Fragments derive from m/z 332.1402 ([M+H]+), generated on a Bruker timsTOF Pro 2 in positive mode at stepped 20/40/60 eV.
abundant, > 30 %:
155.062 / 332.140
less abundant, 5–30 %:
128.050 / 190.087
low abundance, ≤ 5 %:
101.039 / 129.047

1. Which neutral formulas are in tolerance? C18H22NO3P (-2.4 ppm), C20H17N3O2 (+2.6 ppm), C10H23F2N5OS2 (+5.2 ppm), C11H20F3N3O5 (-7.8 ppm); 57 CHNOPSFCl formulas within 10 ppm
2. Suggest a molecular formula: C20H17N3O2
3. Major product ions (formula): 190.087 C11H12NO2+, 155.062 C10H7N2+, 128.050 C9H6N+
4. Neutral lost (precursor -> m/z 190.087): C9H6N2
5. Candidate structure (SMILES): N#Cc1c(CN2C(=O)C3C4C=CC(CC4)C3C2=O)cn2ccccc12
